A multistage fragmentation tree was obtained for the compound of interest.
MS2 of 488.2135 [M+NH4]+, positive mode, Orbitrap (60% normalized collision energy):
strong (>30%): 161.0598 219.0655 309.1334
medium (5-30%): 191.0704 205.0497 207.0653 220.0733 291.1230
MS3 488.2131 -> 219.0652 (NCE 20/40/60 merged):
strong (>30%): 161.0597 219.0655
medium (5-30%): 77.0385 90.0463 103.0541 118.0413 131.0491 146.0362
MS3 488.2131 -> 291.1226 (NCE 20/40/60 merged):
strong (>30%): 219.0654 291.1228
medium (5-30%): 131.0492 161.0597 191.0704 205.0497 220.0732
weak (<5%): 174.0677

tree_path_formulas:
C22H34NO11+ -(C10H23NO7)-> C12H11O4+
C22H34NO11+ -(C6H15NO6)-> C16H19O5+
1. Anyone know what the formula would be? C22H30O11
2. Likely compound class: Fatty Acyls / Fatty acyl glycosides
3. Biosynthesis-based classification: Shikimates and Phenylpropanoids / Coumarins / Simple coumarins
4. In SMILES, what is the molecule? COc1cc2oc(=O)ccc2c(OC)c1CC(O)C(C)(C)OC1OC(CO)C(O)C(O)C1O
